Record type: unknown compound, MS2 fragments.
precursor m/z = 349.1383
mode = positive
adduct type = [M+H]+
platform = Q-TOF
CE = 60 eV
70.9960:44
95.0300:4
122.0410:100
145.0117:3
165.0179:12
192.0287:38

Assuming [M+H]+, subtracting the adduct gives 349.1383 - 1.0073 = 348.1310 Da for the neutral.
Of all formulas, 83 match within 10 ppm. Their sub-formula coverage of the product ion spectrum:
C9H23F2N6O2PS +0.4 ppm, 100%
C18H21FN2O2S +0.7 ppm, 100%
C8H19F3N8O2S +1.9 ppm, 100%
C15H22F2N2O3S -2.6 ppm, 100%
C13H21F5N2OS +4.4 ppm, 100%
C18H21FN2O2S and C8H19F3N8O2S explain the fragments about equally well. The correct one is C18H21FN2O2S (+0.7 ppm, RDBE 9).
Here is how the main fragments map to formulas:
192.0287 C10H7FNS+, loss of C8H15NO2
95.0300 C6H4F+, loss of C12H18N2O2S
Annotated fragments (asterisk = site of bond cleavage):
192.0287 *Cc1csc(-c2ccc(F)cc2)n1
95.0300 *c1ccc(F)cc1
The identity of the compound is CC1CCC(C(=O)O)C(C)N1Cc1csc(-c2ccc(F)cc2)n1, formula C18H21FN2O2S.
Some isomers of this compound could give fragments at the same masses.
